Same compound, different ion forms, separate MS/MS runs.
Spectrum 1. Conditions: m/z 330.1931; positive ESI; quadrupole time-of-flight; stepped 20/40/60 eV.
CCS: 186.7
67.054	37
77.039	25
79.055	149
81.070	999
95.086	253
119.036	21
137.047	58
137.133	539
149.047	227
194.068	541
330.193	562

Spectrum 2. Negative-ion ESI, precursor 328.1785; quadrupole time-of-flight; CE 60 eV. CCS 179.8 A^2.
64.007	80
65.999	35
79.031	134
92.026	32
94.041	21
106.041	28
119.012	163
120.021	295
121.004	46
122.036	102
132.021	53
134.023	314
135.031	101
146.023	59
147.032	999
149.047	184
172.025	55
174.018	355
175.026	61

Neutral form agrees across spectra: 329.1858 from 330.1931 as [M+H]+; 329.1858 from 328.1785 as [M-H]-.
formula: C17H23N5O2
fragments: from the [M-H]- precursor, 174.018 C7H2N4O2-; 149.047 C6H5N4O-; 147.032 C6H3N4O-; 135.031 C5H3N4O-; 120.021 C5H2N3O-
smiles: c12c[nH]n(CC(=O)NC3CC4CCC3(C)C4(C)C)c-1ncnc2=O
